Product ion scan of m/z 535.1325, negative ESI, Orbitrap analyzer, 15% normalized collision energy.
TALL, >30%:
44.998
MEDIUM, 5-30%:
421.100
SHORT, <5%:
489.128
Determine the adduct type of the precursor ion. [M+HCOO]-. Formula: C22H26N4O5S2. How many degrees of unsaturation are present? 12. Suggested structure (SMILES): Cc1ccc(CNC(=O)C2CCN(S(=O)(=O)c3cc(-c4noc(C5CC5)n4)sc3C)CC2)o1.
